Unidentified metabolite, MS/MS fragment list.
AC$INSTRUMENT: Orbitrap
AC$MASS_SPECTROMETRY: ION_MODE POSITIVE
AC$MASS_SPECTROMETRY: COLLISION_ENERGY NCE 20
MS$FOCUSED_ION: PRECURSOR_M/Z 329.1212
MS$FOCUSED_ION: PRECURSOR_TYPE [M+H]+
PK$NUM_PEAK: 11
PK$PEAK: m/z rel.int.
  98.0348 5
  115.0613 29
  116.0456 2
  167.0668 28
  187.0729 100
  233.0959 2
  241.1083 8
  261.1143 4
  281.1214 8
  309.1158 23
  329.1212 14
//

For [M+H]+ the neutral molecule weighs 329.1212 - 1.0073 = 328.1139.
5 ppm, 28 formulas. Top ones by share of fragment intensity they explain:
C12H12N10O2 -1.7 ppm, 82%
C14H15F3N4O2 -2.4 ppm, 96%
C9H21N4O7P -2.6 ppm, 86%
In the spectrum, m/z 309.1158 is attributed to C14H15F2N4O2+ from C14H15F3N4O2, which C9H21N4O7P cannot reproduce.
Note: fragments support C14H15F3N4O2 best. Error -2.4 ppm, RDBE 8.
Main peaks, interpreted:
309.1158 C14H15F2N4O2+, loss of hydrogen fluoride (FH)
281.1214 C13H15F2N4O+, loss of CHFO
261.1143 C13H14FN4O+, loss of CH2F2O
241.1083 C13H13N4O+, loss of CH3F3O
187.0729 C10H10F3+, loss of C4H6N4O2
167.0668 C10H9F2+, loss of C4H7FN4O2
115.0613 C3H7N4O+, loss of C11H9F3O
98.0348 C3H4N3O+, loss of C11H12F3NO
Cleaved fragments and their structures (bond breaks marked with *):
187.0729 *C(C)(C)c1cccc(C(F)(F)F)c1
115.0613 *NCc1n[nH]c(=O)[nH]1
98.0348 *Cc1n[nH]c(=O)[nH]1
ID: c1(CNC(=O)C(C)(C)c2cccc(C(F)(F)F)c2)n[nH]c(=O)[nH]1  FORMULA: C14H15F3N4O2
